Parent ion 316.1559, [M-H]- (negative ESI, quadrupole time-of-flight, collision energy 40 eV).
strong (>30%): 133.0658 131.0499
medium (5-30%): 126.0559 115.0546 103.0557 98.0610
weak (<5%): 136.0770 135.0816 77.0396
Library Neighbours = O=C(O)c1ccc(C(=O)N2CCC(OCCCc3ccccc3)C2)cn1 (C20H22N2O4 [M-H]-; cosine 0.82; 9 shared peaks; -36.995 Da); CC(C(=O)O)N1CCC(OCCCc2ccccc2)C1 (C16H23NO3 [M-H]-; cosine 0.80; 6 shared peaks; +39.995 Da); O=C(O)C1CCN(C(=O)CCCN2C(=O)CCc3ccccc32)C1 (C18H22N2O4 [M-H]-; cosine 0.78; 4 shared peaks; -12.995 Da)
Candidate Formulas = C11H23N7O2S (-0.7 ppm), C13H26F3NO2S (-1.4 ppm), C18H23NO4 (+1.5 ppm), C19H19N5 (-2.7 ppm), C12H25F2NO6 (-5.7 ppm); 27 CHNOPSFCl formulas within 10 ppm
Formula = C18H23NO4
Fragments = 133.0658 C9H9O-; 126.0559 C6H8NO2-; 98.0610 C5H8NO-
Smiles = O=C(O)C1(C(=O)N2CCC(OCCCc3ccccc3)C2)CC1
